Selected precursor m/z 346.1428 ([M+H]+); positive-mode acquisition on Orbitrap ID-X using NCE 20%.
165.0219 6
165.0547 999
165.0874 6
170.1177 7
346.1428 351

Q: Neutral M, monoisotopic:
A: 345.1365
Q: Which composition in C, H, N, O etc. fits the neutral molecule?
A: C22H19NO3
Q: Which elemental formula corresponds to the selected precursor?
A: C22H20NO3+
Q: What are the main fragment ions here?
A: 165.0547 C9H9O3+
Q: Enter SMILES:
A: O(C)c1cccc(C(=O)Nc2ccc3c(c2)Cc2ccccc2-3)c1OC
Q: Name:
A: N-(9H-fluoren-2-yl)-2,3-dimethoxybenzamide
